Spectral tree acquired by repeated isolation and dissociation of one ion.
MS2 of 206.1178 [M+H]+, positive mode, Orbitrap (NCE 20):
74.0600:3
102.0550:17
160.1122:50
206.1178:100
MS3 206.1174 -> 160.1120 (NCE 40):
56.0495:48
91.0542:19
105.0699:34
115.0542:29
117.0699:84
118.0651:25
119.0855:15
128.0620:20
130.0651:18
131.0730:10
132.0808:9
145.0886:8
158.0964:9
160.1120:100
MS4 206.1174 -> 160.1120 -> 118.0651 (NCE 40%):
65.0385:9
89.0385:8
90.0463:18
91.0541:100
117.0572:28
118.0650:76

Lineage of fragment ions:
C12H16NO2+ -(CH2O2)-> C11H14N+ -(C3H6)-> C8H8N+
1. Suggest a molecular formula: C12H15NO2
2. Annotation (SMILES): CC(C(=O)O)N1CCc2ccccc2C1
